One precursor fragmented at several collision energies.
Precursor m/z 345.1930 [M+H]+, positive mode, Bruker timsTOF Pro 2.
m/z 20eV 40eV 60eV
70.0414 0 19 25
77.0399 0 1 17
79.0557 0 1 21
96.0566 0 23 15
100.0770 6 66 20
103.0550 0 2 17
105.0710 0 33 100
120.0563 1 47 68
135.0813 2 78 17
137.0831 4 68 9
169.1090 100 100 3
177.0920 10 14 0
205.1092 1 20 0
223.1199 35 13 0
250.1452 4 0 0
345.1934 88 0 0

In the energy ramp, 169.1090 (C7H13N4O+) starts as the base peak and 105.0710 (C8H9+) ends as it.
1. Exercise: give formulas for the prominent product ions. 223.1199 C10H15N4O2+; 205.1092 C10H13N4O+; 177.0920 C11H13O2+; 169.1090 C7H13N4O+; 137.0831 C6H9N4+; 135.0813 C9H11O+; 120.0563 C6H6N3+; 105.0710 C8H9+
2. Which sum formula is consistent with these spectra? C18H24N4O3
3. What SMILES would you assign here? COC1CC(c2ncn[nH]2)N(C(=O)CCOc2cc(C)cc(C)c2)C1
